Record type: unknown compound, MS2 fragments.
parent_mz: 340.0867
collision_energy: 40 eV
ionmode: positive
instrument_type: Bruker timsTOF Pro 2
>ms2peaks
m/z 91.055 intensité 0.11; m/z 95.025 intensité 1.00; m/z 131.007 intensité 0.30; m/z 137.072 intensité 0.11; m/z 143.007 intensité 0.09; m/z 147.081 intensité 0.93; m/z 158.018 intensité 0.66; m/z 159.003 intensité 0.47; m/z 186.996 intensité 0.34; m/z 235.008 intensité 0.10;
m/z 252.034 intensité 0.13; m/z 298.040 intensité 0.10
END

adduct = [M+H]+
precursor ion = C15H16ClFN3O3+
fragments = 298.040 C12H10ClFN3O3+, 252.034 C11H8ClFN3O+, 235.008 C11H5ClFN2O+, 186.996 C8H5ClFO2+, 159.003 C7H5ClFO+, 158.018 C7H6ClFN+, 143.007 C7H5ClF+, 131.007 C6H5ClF+
neutral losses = C3H6 (propene) to 298.040; C4H8O2 (C4H8O2) to 252.034
formula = C15H15ClFN3O3
smiles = CCCn1cc(C(=O)NC(C(=O)O)c2ccc(Cl)c(F)c2)cn1
